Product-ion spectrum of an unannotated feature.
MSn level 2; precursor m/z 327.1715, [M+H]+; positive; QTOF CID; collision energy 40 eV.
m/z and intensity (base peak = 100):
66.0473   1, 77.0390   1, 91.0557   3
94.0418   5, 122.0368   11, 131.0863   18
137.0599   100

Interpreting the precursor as [M+H]+ gives M = 327.1715 - 1.0073, i.e. 326.1642 Da.
formula_candidates=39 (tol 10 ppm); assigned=C19H22N2O3; error=+3.6 ppm; rdbe=10
Working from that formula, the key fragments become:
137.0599 C8H9O2+, loss of C11H14N2O
131.0863 C10H11+, loss of C9H12N2O3
122.0368 C7H6O2+, loss of C12H17N2O
94.0418 C6H6O+, loss of C13H17N2O2
91.0557 C7H7+, loss of C12H16N2O3; benzyl/tropylium
Cleavage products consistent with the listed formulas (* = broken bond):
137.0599 *Cc1ccc(O)c(OC)c1
131.0863 *C1(C)Cc2ccccc2C1
122.0368 *c1ccc(O)c(OC)c1
94.0418 *c1ccc(O)c(*)c1
Note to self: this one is COc1cc(CNC(=O)NC2(C)Cc3ccccc3C2)ccc1O, C19H22N2O3.
Isomers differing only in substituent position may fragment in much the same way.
